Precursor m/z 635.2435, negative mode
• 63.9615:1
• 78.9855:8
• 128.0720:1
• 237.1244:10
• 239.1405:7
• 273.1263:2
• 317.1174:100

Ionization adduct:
[2M-H]-
Molecular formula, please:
C13H22N2O5S
Determine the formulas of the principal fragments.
317.1174 C13H21N2O5S-; 239.1405 C12H19N2O3-; 237.1244 C12H17N2O3-; 78.9855 CH3O2S-
Can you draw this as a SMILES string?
C1CCN(S(C)(=O)=O)C(C(=O)N2CCCC(C(=O)O)C2)C1
Instrument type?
Bruker timsTOF Pro 2
Energy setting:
40 eV
Collision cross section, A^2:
240.5
